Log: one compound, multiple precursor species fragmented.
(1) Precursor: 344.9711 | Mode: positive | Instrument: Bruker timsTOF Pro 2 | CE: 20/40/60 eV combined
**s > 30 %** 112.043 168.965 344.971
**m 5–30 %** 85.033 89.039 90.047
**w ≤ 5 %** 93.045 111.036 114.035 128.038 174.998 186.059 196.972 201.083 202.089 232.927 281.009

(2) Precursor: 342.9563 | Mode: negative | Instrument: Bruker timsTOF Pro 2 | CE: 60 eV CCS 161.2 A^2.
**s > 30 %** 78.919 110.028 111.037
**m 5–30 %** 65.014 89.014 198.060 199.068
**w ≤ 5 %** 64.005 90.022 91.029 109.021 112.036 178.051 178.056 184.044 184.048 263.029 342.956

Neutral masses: 343.9638 from 344.9711 as [M+H]+, 343.9636 from 342.9563 as [M-H]-.
1. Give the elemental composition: C12H10BrFN2O2S
2. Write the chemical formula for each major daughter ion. from the [M-H]- precursor, 111.037 C5H4FN2-, 109.021 C5H2FN2-, 91.029 C5H3N2-, 89.014 C5HN2-, 78.919 Br-
3. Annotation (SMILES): Cc1ccc(Br)c(S(=O)(=O)Nc2ccncc2F)c1
